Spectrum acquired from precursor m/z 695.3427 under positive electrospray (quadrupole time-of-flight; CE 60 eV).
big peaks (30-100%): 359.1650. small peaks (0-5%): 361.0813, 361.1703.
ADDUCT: [2M+Na]+
FORMULA: C17H22F2N4O
FRAGMENTS: 359.1650 C17H22F2N4NaO+
RDBE: 8
